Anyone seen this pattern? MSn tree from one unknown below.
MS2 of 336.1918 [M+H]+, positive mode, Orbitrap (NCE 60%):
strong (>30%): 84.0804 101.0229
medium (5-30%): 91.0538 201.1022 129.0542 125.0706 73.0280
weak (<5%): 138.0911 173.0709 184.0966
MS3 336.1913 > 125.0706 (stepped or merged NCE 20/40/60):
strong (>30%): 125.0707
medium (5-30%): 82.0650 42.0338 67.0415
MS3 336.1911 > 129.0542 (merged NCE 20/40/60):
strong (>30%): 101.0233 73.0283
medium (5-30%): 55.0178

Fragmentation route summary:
C17H26N3O4+ -(C11H17NO3)-> C6H9N2O+
C17H26N3O4+ -(C11H17N3O)-> C6H9O3+
1. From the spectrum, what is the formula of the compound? C17H25N3O4
2. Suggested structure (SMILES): CCOC(=O)CCC(=O)N1CCCC(Oc2nc(C)cc(C)n2)C1
